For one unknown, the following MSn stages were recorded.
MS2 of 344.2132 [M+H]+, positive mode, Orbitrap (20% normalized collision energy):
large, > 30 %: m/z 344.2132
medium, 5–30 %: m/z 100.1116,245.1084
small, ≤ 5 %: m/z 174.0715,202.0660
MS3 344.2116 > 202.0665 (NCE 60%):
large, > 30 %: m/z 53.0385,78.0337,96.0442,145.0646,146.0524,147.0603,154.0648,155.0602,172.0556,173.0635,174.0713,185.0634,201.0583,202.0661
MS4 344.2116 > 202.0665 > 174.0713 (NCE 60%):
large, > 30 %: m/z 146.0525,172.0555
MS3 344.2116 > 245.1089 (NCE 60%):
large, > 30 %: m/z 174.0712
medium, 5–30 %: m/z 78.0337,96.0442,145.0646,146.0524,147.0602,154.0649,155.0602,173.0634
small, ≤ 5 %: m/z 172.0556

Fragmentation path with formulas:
C20H27FN3O+ -(C8H18N2)-> C12H9FNO+ -(CO)-> C11H9FN+
C20H27FN3O+ -(C6H13N)-> C14H14FN2O+
- What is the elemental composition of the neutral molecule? C20H26FN3O
- Which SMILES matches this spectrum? CC1CCCCN1CCNC(=O)Cc1cccn1-c1ccc(F)cc1
- State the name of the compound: 2-[1-(4-FLUOROPHENYL)-1H-PYRROL-2-YL]-N-[2-(2-METHYLPIPERIDIN-1-YL)ETHYL]ACETAMIDE
